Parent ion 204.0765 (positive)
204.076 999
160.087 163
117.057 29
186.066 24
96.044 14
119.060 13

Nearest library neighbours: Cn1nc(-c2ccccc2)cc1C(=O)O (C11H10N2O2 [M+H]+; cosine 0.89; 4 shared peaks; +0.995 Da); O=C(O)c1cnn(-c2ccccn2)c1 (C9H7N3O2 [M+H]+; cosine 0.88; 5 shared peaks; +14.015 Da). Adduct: [M+H]+. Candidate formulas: C10H9N3O2 (-1.2 ppm), C7H13ClF3N (+1.8 ppm), C5H10ClN7 (+3.0 ppm). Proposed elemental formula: C10H9N3O2. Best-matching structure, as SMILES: c1(-n2ncc(C(=O)O)c2C)ccccn1. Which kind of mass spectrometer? Orbitrap ID-X. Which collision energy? NCE 20.
